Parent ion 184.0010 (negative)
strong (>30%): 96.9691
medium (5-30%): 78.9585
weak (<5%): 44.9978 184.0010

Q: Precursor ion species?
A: [M-H]-
Q: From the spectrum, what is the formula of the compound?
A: C3H8NO6P
Q: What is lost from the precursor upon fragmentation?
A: C3H5NO2 (a serine residue) to 96.9691
Q: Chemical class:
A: Organic acids and derivatives > Carboxylic acids and derivatives > Amino acids, peptides, and analogues
Q: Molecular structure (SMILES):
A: NC(COP(=O)(O)O)C(=O)O
Q: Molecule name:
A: dl-O-Phosphoserine
Q: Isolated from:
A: Escherichia coli, Homo sapiens, Caenorhabditis elegans and others
Q: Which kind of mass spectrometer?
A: Orbitrap ID-X
Q: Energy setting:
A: 20% (normalized)
